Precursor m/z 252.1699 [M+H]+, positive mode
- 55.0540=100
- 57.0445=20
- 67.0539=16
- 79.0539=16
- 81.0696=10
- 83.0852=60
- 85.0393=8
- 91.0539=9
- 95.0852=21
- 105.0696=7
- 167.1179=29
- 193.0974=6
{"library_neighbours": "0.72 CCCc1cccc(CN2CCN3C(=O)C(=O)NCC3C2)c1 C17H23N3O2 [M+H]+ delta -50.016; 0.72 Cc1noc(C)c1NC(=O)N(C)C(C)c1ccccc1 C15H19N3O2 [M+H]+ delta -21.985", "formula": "C13H21N3O2", "fragments": "167.1179 C9H15N2O+; 83.0852 C6H11+; 55.0540 C4H7+", "smiles": "CC(C)NC(=O)Nc1cc(C2(C)CCCC2)on1", "instrument": "Orbitrap ID-X", "collision_energy": "NCE 60%"}
